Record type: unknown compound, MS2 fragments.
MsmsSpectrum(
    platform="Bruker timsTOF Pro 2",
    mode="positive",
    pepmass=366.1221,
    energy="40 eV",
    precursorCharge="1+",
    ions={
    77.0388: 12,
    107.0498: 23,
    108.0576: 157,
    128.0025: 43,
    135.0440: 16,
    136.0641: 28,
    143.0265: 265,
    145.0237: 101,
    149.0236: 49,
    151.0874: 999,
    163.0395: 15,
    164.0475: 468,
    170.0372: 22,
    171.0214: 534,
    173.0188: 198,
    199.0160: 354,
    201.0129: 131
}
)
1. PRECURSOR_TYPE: [M+H]+
2. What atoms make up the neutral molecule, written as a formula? C17H20ClN3O4
3. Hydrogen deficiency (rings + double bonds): 9
4. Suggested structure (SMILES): O=C(NC(C(=O)O)c1ccc(OC)c(Cl)c1)c1cc(C(C)C)n(C)n1
5. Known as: 2-(3-chloro-4-methoxyphenyl)-2-{[1-methyl-5-(propan-2-yl)-1H-pyrazol-3-yl]formamido}acetic acid
